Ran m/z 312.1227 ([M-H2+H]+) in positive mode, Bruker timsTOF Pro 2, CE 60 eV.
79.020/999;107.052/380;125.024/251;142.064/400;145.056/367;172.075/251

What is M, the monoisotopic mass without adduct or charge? 313.1314
Formula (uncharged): C18H19NO4
Suggested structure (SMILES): COc1ccc2c(c1)C1(CC1)CN(Cc1ccc(C(=O)O)o1)C2
Compound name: 5-({6'-methoxy-2',3'-dihydro-1'H-spiro[cyclopropane-1,4'-isoquinolin]-2'-yl}methyl)furan-2-carboxylic acid
